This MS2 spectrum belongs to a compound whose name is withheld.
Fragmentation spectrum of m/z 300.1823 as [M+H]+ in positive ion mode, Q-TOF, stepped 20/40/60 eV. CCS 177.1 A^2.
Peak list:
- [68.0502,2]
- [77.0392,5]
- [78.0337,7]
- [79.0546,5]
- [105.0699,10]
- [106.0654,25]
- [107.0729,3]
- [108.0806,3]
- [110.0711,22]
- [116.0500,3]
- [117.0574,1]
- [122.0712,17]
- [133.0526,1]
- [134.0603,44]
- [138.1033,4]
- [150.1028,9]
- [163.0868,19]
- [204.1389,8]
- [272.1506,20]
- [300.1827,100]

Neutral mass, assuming [M+H]+: 300.1823 - 1.0073 = 299.1750 Da.
17 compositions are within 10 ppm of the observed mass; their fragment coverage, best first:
C16H21N5O +1.4 ppm, 100%
C13H22FN5O2 -2.4 ppm, 98%
C14H26N3O2P -4.1 ppm, 98%
C13H25N5OS -9.9 ppm, 89%
C15H26ClN3O -4.7 ppm, 64%
Record: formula C16H21N5O; mass accuracy +1.4 ppm; RDBE 9; chosen by fragment support.
Taking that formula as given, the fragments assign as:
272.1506 C14H18N5O+, loss of ethylene (C2H4)
163.0868 C9H11N2O+, loss of C7H11N3
150.1028 C8H12N3+, loss of C8H10N2O
134.0603 C8H8NO+, loss of C8H14N4
122.0712 C6H8N3+, loss of C10H14N2O
110.0711 C5H8N3+, loss of C11H14N2O
106.0654 C7H8N+, loss of C9H14N4O
78.0337 C5H4N+, loss of C11H18N4O
77.0392 C6H5+, loss of C10H17N5O
Assign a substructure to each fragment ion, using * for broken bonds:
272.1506 *c1cnccc1C(=O)NCc1nnc(C2CCC2)n1C
163.0868 *CNC(=O)c1ccncc1CC
150.1028 *Cc1nnc(C2CCC2)n1C
134.0603 *C(=O)c1ccncc1CC
Conclusion: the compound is CCc1cnccc1C(=O)NCc1nnc(C2CCC2)n1C, formula C16H21N5O.
